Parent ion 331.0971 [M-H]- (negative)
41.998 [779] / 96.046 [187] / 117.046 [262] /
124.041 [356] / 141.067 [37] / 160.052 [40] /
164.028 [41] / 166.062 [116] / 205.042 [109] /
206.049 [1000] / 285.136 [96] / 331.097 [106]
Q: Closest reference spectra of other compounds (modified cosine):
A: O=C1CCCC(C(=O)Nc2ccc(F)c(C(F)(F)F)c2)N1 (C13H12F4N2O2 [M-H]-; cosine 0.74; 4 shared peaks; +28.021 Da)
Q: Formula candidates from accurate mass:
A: C13H20N2O6S (+0.5 ppm), C16H17ClN4O2 (+1.1 ppm), C11H22F2N2O3S2 (+1.2 ppm), C13H21Cl2F3N2 (+3.0 ppm); 39 CHNOPSFCl formulas within 5 ppm
Q: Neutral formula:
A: C16H17ClN4O2
Q: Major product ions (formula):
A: 206.049 C10H9ClN3-; 160.052 C8H6N3O-; 141.067 C6H9N2O2-; 124.041 C6H6NO2-; 96.046 C5H6NO-; 41.998 CNO-
Q: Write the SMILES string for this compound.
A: C1CNC(=O)CC1C(=O)Nc1nn(-c2ccc(Cl)cc2)cc1C
Q: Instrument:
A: Orbitrap ID-X
Q: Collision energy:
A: NCE 45%
